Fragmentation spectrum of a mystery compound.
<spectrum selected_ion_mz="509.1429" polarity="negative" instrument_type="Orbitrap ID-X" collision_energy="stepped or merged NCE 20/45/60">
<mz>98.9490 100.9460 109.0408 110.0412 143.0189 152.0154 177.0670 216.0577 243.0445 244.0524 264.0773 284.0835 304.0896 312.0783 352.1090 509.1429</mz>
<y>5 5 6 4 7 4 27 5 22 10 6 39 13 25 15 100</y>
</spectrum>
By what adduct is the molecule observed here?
[M-H]-
Identify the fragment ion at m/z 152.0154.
C7H3FNO2-
Elemental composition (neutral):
C26H21F3N4O4
Ring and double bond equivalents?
17
Annotation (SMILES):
c1(NC(=O)C2(C(=O)Nc3cc(F)c(Oc4ccnc(NC(=O)C5CC5)c4)cc3F)CC2)ccc(F)cc1
Putative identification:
Altiratinib
